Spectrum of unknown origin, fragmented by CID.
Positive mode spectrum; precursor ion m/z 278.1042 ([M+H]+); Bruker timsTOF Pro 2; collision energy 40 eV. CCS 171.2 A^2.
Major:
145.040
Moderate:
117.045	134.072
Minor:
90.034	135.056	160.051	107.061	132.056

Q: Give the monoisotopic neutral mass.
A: 277.0964
Q: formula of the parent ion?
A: C15H12N5O+
Q: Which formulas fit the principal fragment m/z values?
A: 145.040 C8H5N2O+, 134.072 C7H8N3+, 117.045 C7H5N2+
Q: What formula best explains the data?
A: C15H11N5O
Q: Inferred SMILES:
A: O=C(Nc1ccc2c[nH]nc2c1)c1cnn2ccccc12
Q: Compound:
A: N-(2H-indazol-6-yl)pyrazolo[1,5-a]pyridine-3-carboxamide
